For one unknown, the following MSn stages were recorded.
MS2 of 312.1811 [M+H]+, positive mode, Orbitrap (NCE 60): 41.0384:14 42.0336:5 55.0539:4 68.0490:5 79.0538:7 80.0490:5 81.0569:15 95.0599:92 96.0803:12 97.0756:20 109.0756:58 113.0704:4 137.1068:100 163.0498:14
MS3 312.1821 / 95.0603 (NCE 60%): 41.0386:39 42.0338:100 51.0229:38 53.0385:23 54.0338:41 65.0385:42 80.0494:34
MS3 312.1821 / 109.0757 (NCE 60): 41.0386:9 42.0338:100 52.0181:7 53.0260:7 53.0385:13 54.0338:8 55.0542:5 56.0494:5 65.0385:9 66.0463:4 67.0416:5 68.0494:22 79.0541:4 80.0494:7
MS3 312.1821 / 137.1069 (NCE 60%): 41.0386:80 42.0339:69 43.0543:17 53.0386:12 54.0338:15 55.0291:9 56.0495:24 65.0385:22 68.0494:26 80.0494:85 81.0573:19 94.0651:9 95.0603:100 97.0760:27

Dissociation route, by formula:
C17H22N5O+, minus C12H15N3O gives C5H7N2+
C17H22N5O+, minus C11H13N3O gives C6H9N2+
C17H22N5O+, minus C9H9N3O gives C8H13N2+
FORMULA: C17H21N5O
SMILES: CCCn1nc(C)cc1CN(C)C(=O)c1cn2ccccc2n1
